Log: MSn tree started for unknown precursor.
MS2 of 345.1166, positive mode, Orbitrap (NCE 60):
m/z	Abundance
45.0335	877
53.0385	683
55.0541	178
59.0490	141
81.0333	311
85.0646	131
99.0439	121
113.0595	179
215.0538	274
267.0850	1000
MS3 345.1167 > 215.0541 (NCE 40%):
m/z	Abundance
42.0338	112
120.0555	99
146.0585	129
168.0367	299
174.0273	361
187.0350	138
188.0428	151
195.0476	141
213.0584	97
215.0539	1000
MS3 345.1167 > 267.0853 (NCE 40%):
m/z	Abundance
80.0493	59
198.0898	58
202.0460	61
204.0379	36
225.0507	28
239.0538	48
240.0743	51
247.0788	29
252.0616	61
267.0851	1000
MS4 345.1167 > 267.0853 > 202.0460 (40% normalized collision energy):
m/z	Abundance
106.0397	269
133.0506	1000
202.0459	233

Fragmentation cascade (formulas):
C14H16F3N4O3+ -(C6H10O3)-> C8H6F3N4+
C14H16F3N4O3+ -(C2H6O3)-> C12H10F3N4+
{"adduct": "[M+H]+", "formula": "C14H15F3N4O3", "name": "3-(methoxymethyl)-1-[2-(trifluoromethyl)pyrazolo[1,5-a]pyrazin-4-yl]pyrrolidine-3-carboxylic acid", "smiles": "COCC1(C(=O)O)CCN(c2nccn3nc(C(F)(F)F)cc23)C1"}
